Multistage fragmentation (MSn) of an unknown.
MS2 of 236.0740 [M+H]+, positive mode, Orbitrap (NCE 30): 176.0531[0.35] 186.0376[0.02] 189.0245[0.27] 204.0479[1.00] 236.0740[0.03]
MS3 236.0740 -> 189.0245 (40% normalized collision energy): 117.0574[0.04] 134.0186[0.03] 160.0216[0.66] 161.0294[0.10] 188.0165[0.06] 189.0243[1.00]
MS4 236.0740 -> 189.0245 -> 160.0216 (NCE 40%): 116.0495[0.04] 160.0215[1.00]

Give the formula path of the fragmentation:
C12H14NO2S+ -(C2H7O)-> C10H7NOS+ -(CHO)-> C9H6NS+
{"formula": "C12H13NO2S", "smiles": "COC(=O)c1sccc1-n1c(C)ccc1C"}
